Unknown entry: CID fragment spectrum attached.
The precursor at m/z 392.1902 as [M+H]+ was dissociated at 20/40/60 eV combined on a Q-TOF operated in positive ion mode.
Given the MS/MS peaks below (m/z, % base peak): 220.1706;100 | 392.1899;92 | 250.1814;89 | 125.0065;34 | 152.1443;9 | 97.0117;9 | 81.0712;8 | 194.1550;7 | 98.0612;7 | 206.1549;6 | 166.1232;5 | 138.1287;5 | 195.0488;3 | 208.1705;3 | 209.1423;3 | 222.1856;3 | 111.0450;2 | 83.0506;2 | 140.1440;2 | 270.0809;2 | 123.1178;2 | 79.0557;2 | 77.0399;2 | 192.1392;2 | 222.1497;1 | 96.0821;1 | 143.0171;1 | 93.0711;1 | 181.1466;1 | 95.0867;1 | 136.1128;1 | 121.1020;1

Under [M+H]+, neutral M equals 392.1902 - 1.0073 = 391.1829 Da.
For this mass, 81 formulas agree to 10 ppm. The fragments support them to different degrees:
C18H30FNO5S +0.1 ppm, 96%
C14H29N7O2S2 +1.3 ppm, 96%
C21H29NO4S +3.1 ppm, 95%
Fragments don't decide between C21H29NO4S and C14H29N7O2S2 here. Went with C21H29NO4S (+3.1 ppm, RDBE 8).
Explained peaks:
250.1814 C15H24NO2+, loss of C6H6O2S
220.1706 C14H22NO+, loss of C7H8O3S
206.1549 C13H20NO+, loss of C8H10O3S
194.1550 C12H20NO+, loss of C9H10O3S
152.1443 C10H18N+, loss of C11H12O4S
125.0065 C6H5OS+, loss of C15H25NO3
98.0612 C5H8NO+, loss of C16H22O3S
97.0117 C5H5S+, loss of C16H25NO4
81.0712 C6H9+, loss of C15H21NO4S
Substructure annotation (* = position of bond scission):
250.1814 *C1(C(=O)N2CCCC3(CCCC3)C2)CCOCC1
Output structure O=C(N1CCCC2(CCCC2)C1)C1(S(=O)(=O)c2ccccc2)CCOCC1, formula C21H29NO4S.
